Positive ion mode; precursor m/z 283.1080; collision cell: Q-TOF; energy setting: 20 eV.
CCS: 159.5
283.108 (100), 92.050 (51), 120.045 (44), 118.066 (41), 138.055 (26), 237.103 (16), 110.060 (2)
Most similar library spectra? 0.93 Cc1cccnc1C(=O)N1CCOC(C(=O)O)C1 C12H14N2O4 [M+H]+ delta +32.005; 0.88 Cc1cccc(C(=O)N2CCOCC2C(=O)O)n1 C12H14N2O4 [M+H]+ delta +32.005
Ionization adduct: [M+H]+
Proposed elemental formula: C16H14N2O3
Which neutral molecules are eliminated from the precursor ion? CH2O2 (formic acid (or H2O + CO)) to 237.103
Molecular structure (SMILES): Cc1cccc(C(=O)N2CC(C(=O)O)c3ccccc32)n1
